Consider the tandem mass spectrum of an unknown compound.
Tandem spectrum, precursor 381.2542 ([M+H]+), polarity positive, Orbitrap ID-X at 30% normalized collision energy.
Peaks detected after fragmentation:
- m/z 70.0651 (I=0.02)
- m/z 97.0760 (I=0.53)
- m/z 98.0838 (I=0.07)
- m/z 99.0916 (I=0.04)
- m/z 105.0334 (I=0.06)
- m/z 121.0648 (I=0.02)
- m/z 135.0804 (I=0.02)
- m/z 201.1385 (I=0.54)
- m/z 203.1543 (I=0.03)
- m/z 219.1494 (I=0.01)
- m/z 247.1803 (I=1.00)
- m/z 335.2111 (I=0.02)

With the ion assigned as [M+H]+, the free molecule has mass 381.2542 - 1.0073 = 380.2469.
Only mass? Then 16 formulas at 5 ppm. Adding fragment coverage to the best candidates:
C24H32N2O2 +1.4 ppm, 100%
C21H33FN2O3 -1.6 ppm, 99%
C14H30F2N8O2 +2.5 ppm, 71%
C19H33ClN6 +3.7 ppm, 95%
Assigned: C24H32N2O2; ppm error +1.4; rings + double bonds 10.
Fragments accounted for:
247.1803 C15H23N2O+, loss of C9H10O
203.1543 C13H19N2+, loss of C11H14O2
201.1385 C13H17N2+, loss of C11H16O2
105.0334 C7H5O+, loss of C17H28N2O; benzoyl
99.0916 C5H11N2+, loss of C19H22O2
98.0838 C5H10N2+, loss of C19H23O2
97.0760 C5H9N2+, loss of C19H24O2
Substructures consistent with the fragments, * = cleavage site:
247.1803 *CN1CCN(CC(OCC)c2ccccc2)CC1
203.1543 *CN1CCN(CC(*)c2ccccc2)CC1
201.1385 *CN1CCN(CC(*)c2ccccc2)CC1
105.0334 *C(=O)c1ccccc1
Class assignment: Organooxygen compounds / Carbonyl compounds
What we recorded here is Eprazinone, with formula C24H32N2O2 and SMILES CCOC(CN1CCN(CC(C)C(=O)c2ccccc2)CC1)c1ccccc1.
